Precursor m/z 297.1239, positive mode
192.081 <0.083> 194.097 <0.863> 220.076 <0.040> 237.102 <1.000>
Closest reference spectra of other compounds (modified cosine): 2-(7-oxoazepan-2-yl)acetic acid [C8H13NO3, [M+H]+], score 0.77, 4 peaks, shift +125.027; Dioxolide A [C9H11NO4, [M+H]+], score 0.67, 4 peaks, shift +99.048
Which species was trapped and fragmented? [M+H]+
exact_mass_neutral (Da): 296.1161
What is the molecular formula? C17H16N2O3
What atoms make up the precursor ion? C17H17N2O3+
Based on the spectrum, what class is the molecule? Dibenzazepines
Tentative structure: c12ccccc1CC(OC(C)=O)c1ccccc1N2C(N)=O
Common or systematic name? Eslicarbazepine acetate
MS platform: Orbitrap ID-X
Energy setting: NCE 20%
